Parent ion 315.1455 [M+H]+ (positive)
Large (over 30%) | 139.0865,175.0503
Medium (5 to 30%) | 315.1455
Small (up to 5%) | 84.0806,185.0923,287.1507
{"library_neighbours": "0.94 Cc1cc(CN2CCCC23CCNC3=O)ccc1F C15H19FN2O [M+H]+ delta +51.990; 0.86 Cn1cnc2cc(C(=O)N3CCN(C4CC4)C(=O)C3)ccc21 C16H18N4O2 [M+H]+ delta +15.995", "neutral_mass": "314.1379", "candidate_formulas": "C8H20ClFN8O2 (+0.1 ppm), C16H18N4O3 (+1.1 ppm), C14H23N2O4P (-4.2 ppm); 19 CHNOPSFCl formulas within 5 ppm", "formula": "C16H18N4O3", "fragments": "175.0503 C9H7N2O2+, 139.0865 C7H11N2O+", "smiles": "COc1cccn2ncc(C(=O)N3CCN(C4CC4)C(=O)C3)c12", "instrument": "Orbitrap ID-X", "collision_energy": "NCE 20%"}
